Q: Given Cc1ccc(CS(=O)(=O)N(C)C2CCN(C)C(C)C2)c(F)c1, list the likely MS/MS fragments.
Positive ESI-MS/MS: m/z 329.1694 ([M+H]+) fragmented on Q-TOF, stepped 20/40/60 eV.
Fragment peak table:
s, >30%: 112.1125 [C7H14N+] / 123.0608 [C8H8F+] | m, 5-30%: 77.0391 [C6H5+] / 103.0546 [C8H7+] / 329.1699 [C16H26FN2O2S+] | w, <5%: 84.0813 [C5H10N+] / 143.1547 [C8H19N2+] / 265.2080
CCS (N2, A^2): 169.7
